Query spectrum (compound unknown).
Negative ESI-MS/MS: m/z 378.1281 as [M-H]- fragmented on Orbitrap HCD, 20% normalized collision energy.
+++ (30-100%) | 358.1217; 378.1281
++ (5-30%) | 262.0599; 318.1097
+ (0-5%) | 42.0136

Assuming [M-H]-, subtracting the adduct gives 378.1281 + 1.0073 = 379.1354 Da for the neutral.
We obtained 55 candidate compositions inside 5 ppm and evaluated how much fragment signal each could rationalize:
C12H23FN7O2PS -0.5 ppm, 98%
C19H15F2N7 -0.9 ppm, 91%
C13H23ClFN7OS -0.9 ppm, 98%
C9H24F2N7O3PS -3.5 ppm, 98%
C16H16F3N7O -3.9 ppm, 98%
Tied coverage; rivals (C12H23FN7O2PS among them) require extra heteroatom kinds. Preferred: C16H16F3N7O, -3.9 ppm, RDBE 11.
Peak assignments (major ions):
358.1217 C16H14F2N7O-, loss of hydrogen fluoride (FH)
318.1097 C16H12N7O-, loss of F3H3
Assigned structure FC(F)(F)c1cnc(Nc2cnc(C#N)cn2)cc1NCC1CNCCO1; molecular formula C16H16F3N7O.
